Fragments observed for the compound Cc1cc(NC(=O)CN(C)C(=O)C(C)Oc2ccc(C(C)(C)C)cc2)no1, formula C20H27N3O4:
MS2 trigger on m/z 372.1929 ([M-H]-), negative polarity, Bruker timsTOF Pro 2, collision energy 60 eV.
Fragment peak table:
MAJOR (above 30% of base peak): 149.098
MODERATE (5-30%): 133.065,134.073,97.041,96.033,162.128
MINOR (below 5%): 112.051
CCS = 198.9
